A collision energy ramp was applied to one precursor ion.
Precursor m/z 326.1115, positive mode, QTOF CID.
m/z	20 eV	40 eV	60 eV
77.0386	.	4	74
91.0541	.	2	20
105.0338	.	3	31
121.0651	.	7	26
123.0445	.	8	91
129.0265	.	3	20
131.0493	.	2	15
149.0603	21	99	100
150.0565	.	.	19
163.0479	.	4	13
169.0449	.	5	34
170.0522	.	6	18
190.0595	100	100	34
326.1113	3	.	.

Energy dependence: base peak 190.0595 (C7H7F3N3+) at low CE -> 149.0603 (C9H9O2+) at high CE.
Adduct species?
[M+H]+
Assign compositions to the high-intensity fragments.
190.0595 C7H7F3N3+, 170.0522 C7H6F2N3+, 150.0565 C8H8NO2+, 149.0603 C9H9O2+, 131.0493 C9H7O+, 123.0445 C7H7O2+, 121.0651 C8H9O+, 105.0338 C7H5O+
What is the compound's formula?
C15H14F3N3O2
Candidate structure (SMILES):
CN(Cc1ccc2c(c1)OCCO2)c1nccc(C(F)(F)F)n1
